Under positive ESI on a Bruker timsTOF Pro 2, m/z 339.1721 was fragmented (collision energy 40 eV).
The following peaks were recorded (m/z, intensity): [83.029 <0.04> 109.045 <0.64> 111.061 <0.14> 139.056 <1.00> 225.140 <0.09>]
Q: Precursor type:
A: [M+H]+
Q: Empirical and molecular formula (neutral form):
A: C17H23FN2O4
Q: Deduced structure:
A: CCC(C(=O)O)C(=O)N1CCN(Cc2cc(F)ccc2OC)CC1
